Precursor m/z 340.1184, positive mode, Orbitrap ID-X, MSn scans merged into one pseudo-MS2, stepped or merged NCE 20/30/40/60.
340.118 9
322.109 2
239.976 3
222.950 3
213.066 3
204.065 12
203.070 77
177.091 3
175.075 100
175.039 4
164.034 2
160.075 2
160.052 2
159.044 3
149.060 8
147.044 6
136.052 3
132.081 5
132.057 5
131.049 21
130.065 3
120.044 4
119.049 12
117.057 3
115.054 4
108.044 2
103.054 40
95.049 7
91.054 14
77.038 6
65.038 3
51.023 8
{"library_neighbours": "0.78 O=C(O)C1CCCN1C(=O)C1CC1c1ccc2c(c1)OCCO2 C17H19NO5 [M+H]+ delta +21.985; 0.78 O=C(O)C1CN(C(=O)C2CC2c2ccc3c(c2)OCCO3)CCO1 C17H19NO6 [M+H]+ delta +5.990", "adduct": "[M+H]+", "candidate_formulas": "C10H19FN5O5P (+1.0 ppm), C20H21NS2 (-1.2 ppm), C19H17NO5 (+1.3 ppm), C11H18F5NO5 (+1.8 ppm); 31 CHNOPSFCl formulas within 5 ppm", "formula": "C19H17NO5", "fragments": "204.065 C11H10NO3+; 203.070 C12H11O3+; 175.075 C11H11O2+; 149.060 C9H9O2+; 131.049 C9H7O+; 119.049 C8H7O+; 103.054 C8H7+; 91.054 C7H7+", "groups": "carboxylic acid, amide, benzene ring", "smiles": "O=C(O)c1ccc(NC(=O)C2CC2c2ccc3c(c2)OCCO3)cc1"}
